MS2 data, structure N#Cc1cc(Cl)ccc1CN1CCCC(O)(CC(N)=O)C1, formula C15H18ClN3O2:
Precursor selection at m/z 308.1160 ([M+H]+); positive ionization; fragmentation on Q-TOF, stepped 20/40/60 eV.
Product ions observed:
strong (>30%): 150.011 [C8H5ClN+] 245.085 [C14H14ClN2+] 290.106 [C15H17ClN3O+]
medium (5-30%): 123.001 [C7H4Cl+] 308.117 [C15H19ClN3O2+]
weak (<5%): 114.035 [C8H4N+] 179.038 [C9H8ClN2+] 273.080 [C15H14ClN2O+] 292.099 [C15H17ClN2O2+]
